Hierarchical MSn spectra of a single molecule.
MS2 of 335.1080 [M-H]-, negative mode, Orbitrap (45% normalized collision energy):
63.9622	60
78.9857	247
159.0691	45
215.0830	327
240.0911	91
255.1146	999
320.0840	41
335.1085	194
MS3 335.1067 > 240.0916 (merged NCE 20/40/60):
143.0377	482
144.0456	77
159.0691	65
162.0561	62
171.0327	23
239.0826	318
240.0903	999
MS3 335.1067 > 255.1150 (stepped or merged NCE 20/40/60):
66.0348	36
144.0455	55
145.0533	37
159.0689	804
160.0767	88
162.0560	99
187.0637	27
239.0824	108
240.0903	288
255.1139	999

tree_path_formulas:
C16H19N2O4S- -(C2H7O2S)-> C14H12N2O2-
C16H19N2O4S- -(CH4O2S)-> C15H15N2O2-
Deduce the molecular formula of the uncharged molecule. C16H20N2O4S
Compound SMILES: CC1(C)C(=O)Nc2ccc(C(=O)N3CCC(S(C)(=O)=O)C3)cc21
